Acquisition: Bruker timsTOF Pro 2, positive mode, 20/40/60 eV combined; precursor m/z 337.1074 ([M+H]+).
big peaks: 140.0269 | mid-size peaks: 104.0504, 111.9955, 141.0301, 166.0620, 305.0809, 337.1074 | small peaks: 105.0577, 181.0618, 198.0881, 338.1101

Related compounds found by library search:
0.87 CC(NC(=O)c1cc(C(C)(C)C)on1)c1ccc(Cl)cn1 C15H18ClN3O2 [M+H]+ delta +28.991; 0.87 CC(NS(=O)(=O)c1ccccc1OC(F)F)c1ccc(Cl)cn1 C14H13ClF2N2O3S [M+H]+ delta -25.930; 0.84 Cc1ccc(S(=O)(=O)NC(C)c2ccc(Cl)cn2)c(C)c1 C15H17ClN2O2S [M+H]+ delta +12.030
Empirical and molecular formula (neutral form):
C15H17ClN4O3
Fragment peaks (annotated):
305.0809 C14H14ClN4O2+; 198.0881 C8H12N3O3+; 140.0269 C7H7ClN+; 111.9955 C5H3ClN+; 104.0504 C7H6N+
Compound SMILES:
COCCn1nc(C(=O)NC(C)c2ccc(Cl)cn2)ccc1=O
